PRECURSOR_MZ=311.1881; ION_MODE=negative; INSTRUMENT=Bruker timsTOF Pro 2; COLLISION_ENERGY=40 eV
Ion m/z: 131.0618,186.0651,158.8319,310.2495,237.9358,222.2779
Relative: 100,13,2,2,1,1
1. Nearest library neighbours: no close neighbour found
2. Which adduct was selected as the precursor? [M-H]-
3. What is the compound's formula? C18H24N4O
4. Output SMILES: O=C(NCCc1nc2ccccc2[nH]1)N(CC1CC1)CC1CC1
